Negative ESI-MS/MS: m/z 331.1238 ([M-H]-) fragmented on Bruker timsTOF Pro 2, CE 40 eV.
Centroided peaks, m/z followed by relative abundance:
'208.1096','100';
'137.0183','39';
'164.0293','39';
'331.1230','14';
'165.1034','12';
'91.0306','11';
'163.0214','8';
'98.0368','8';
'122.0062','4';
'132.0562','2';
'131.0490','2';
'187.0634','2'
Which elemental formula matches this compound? C16H20N4O2S. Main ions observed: 165.1034 C9H13N2O-; 164.0293 C7H6N3S-. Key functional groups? amide; lactam; thiazole. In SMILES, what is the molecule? O=C(CN1CCCCCCC1=O)Nc1nc(-c2ccc[nH]2)cs1.
